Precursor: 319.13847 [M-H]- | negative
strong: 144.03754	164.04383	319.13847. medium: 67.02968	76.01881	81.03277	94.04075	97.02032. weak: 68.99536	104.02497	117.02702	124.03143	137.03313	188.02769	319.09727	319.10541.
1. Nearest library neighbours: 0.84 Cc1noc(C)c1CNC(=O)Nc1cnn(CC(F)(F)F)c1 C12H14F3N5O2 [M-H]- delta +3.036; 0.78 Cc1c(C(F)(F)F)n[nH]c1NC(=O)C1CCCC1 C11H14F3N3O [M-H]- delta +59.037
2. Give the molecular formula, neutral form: C13H19F3N4O2
3. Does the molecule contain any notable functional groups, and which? urea; pyrazole; trifluoromethyl
4. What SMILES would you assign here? CC1(C)CC(NC(=O)Nc2cnn(CC(F)(F)F)c2)CCO1
5. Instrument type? Orbitrap ID-X
6. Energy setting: NCE 20/30/60 merged
